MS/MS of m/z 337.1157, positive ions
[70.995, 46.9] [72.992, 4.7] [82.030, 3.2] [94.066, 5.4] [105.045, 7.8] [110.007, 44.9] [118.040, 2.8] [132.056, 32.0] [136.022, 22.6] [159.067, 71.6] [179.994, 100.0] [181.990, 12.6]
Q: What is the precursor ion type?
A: [M+H]+
Q: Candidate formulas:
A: C15H20N4OS2 (+1.7 ppm), C14H22ClFN2O2S (+2.9 ppm), C20H14F2N2O (+3.0 ppm), C16H21N2O2PS (+6.8 ppm), C9H16F4N4O5 (+8.2 ppm); 79 CHNOPSFCl formulas within 10 ppm
Q: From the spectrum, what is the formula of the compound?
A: C15H20N4OS2
Q: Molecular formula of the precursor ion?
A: C15H21N4OS2+
Q: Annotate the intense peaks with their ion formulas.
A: 179.994 C8H6NS2+; 136.022 C7H6NS+; 110.007 C5H4NS+; 94.066 C6H8N+; 82.030 C4H4NO+
Q: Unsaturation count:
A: 8
Q: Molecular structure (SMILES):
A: NC(=O)CN1CCC(NCc2cnc(-c3cccs3)s2)CC1
Q: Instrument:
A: Bruker timsTOF Pro 2
Q: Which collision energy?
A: 60 eV
Q: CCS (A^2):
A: 181.8
